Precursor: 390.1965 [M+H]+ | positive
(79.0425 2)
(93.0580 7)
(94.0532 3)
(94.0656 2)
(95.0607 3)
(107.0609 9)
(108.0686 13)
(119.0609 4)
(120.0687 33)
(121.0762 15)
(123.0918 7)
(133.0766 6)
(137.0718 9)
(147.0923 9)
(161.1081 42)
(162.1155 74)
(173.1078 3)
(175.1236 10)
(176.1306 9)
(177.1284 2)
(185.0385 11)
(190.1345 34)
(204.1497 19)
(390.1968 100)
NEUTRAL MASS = 389.1885
CANDIDATE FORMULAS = C19H27N5O2S (+1.7 ppm), C10H28ClN9O5 (-2.5 ppm), C17H29FN3O4P (+3.2 ppm), C16H25F2N5O4 (+4.5 ppm), C13H32ClN5O4S (+7.4 ppm); 76 CHNOPSFCl formulas within 10 ppm
FORMULA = C19H27N5O2S
SMILES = N(C)(CC1CCN(c2ccncc2)CC1)S(=O)(=O)c1ccc(N(C)C)nc1
INSTRUMENT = Bruker timsTOF Pro 2
COLLISION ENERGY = 40 eV
CCS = 197.3
